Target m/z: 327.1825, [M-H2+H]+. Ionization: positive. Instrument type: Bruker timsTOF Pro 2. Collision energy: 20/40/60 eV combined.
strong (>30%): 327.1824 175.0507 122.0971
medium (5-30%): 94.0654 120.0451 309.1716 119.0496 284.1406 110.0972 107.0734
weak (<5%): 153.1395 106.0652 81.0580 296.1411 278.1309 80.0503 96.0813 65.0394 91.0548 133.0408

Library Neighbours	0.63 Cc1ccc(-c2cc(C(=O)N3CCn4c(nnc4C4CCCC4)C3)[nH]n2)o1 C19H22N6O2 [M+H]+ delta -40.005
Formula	C18H24N4O2
Fragments	175.0507 C9H7N2O2+; 122.0971 C8H12N+; 94.0654 C6H8N+
Smiles	Cc1ccc(-c2cc(C(=O)N3CCCC4(CCN(C)C4)C3)[nH]n2)o1
